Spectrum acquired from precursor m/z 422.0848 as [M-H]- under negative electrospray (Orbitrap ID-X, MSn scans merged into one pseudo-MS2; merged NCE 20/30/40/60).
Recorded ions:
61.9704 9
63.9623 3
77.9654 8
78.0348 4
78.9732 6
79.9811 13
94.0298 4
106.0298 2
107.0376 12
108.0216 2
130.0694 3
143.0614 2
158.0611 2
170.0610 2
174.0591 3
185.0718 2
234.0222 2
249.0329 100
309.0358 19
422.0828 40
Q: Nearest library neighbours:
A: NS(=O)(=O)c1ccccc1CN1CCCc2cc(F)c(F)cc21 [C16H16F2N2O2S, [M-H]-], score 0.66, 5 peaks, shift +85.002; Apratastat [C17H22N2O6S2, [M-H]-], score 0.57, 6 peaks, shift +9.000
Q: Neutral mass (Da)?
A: 423.0923
Q: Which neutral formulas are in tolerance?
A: C18H21N3O5S2 (-0.4 ppm), C18H19ClFN5O2S (-2.7 ppm), C23H18FNO4S (-4.7 ppm); 114 CHNOPSFCl formulas within 5 ppm
Q: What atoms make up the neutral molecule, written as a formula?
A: C18H21N3O5S2
Q: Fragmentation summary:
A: 309.0358 C13H13N2O3S2-, 249.0329 C11H9N2O3S-, 79.9811 H2NO2S-
Q: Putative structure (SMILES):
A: CC1(C)SCCN(S(=O)(=O)c2ccc(Oc3ccncc3)cc2)C1C(=O)NO
Q: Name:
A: Prinomastat
